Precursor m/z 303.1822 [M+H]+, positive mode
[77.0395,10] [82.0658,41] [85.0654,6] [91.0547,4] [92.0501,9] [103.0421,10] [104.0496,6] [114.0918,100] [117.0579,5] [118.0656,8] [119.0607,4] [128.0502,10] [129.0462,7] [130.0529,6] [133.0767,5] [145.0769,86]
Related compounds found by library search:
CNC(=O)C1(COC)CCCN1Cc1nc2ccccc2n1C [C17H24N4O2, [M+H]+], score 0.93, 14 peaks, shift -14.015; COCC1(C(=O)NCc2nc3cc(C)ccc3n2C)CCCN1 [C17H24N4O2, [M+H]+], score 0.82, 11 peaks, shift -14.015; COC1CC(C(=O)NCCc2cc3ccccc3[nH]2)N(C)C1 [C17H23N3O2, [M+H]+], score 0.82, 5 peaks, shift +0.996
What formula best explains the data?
C16H22N4O2
SMILES:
C1CN(Cc2nc3ccccc3n2C)C(COC)(C(N)=O)C1
MS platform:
Bruker timsTOF Pro 2
Collision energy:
60 eV
Collision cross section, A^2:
167.8
